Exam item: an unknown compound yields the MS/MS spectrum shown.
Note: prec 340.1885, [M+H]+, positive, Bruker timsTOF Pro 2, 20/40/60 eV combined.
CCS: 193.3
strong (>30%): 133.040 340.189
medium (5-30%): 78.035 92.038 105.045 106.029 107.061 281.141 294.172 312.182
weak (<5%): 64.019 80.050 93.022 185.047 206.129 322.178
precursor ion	C17H22N7O+
fragments	322.178 C17H20N7+, 133.040 C7H5N2O+, 107.061 C6H7N2+, 105.045 C6H5N2+, 92.038 C5H4N2+, 78.035 C5H4N+
neutral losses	H2O (water) to 322.178
formula	C17H21N7O
smiles	Cn1nnc2cc(C(=O)Nc3cc(C4CCCCCC4)[nH]n3)cnc21
